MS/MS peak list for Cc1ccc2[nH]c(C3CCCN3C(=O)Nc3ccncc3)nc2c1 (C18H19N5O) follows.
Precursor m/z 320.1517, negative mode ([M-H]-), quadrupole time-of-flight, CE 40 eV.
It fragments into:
30-100% at m/z 200.119; 131.062.
5-30% at m/z 172.087.
0-5% at m/z 201.128; 198.102; 156.055.
